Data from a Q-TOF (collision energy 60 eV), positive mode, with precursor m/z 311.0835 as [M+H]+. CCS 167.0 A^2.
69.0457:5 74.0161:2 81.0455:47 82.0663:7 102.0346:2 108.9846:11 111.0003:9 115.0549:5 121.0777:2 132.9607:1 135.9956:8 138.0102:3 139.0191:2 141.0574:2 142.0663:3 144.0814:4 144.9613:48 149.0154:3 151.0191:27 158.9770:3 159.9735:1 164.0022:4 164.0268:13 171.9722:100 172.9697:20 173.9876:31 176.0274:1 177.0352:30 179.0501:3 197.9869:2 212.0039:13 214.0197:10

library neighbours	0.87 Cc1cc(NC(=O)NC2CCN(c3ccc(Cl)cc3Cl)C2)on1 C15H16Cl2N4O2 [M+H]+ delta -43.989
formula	C14H16Cl2N4
fragments	171.9722 C7H4Cl2N+; 144.9613 C6H3Cl2+; 81.0455 C4H5N2+
smiles	Clc1ccc(N2CCC(NCc3ncc[nH]3)C2)c(Cl)c1
